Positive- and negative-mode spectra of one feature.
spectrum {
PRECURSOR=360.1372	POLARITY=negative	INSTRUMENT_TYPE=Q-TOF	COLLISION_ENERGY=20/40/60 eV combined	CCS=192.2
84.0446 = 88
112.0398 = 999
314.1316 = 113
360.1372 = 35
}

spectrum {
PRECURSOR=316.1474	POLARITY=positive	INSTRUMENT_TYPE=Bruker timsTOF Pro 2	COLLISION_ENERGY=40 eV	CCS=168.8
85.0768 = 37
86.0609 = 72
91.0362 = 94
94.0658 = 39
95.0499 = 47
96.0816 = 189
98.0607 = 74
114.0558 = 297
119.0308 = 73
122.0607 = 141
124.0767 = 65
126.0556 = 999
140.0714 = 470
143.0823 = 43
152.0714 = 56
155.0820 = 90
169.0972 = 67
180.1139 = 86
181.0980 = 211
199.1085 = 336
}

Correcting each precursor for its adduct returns 315.1390 from 360.1372 as [M+HCOO]-, 315.1401 from 316.1474 as [M+H]+.
Formula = C14H19F2N3O3
Fragments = from the [M+HCOO]- precursor, 314.1316 C14H18F2N3O3-; 112.0398 C5H6NO2-; 84.0446 C4H6NO-
Smiles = CNC(=O)C1CC(=O)N(C2CN(C(=O)C3CC(F)(F)C3)C2)C1
